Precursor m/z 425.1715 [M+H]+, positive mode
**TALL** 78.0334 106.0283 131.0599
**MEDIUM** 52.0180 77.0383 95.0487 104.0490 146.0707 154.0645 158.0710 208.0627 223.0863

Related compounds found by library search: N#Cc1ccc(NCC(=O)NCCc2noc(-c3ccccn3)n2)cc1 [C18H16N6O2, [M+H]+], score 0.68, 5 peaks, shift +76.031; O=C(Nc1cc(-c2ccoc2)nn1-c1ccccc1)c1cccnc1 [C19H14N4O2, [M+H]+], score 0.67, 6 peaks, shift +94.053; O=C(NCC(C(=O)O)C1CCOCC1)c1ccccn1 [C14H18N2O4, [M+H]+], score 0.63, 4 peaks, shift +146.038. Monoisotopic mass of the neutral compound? 424.1648. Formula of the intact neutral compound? C24H20N6O2. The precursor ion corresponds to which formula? C24H21N6O2+. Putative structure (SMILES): c1cc(C)ccc1-c1cc(C(=O)NCc2nncn2-c2ccccc2)c2c(C)noc2n1. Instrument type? Orbitrap ID-X. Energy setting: 60% (normalized).
